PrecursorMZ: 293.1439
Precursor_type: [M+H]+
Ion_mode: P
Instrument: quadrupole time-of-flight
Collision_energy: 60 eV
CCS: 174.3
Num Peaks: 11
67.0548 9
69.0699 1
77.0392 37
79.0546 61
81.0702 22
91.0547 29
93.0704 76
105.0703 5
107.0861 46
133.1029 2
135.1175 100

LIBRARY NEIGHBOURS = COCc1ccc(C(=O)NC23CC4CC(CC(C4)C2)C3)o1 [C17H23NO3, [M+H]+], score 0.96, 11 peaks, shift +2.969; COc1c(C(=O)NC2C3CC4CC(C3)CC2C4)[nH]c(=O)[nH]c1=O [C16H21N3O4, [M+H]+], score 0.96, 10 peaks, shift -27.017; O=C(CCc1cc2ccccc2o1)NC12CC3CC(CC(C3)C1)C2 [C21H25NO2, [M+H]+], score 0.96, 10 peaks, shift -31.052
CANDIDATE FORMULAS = C14H20N4OS (+2.9 ppm), C10H20N4O6 (-5.7 ppm), C18H22ClF (-9.5 ppm); 24 CHNOPSFCl formulas within 10 ppm
FORMULA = C14H20N4OS
FRAGMENTS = 135.1175 C10H15+; 93.0704 C7H9+; 79.0546 C6H7+
SMILES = O=C(CSc1nnc[nH]1)NC12CC3CC(CC(C3)C1)C2
